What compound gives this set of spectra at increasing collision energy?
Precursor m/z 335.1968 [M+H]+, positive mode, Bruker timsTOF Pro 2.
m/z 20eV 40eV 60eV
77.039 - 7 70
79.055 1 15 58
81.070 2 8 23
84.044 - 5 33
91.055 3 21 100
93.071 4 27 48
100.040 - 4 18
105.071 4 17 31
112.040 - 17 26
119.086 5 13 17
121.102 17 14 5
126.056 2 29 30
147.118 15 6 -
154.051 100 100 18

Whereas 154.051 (C7H8NO3+) is the most intense fragment under gentle conditions, 91.055 (C7H7+) prevails under harsh ones.
{"fragments": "154.051 C7H8NO3+, 147.118 C11H15+, 126.056 C6H8NO2+, 121.102 C9H13+, 119.086 C9H11+, 112.040 C5H6NO2+, 105.071 C8H9+, 100.040 C4H6NO2+", "formula": "C18H26N2O4", "smiles": "C1(=O)CCC(=O)N1CCC(=O)N1CC2(CCC2)C1C1CCOCC1"}
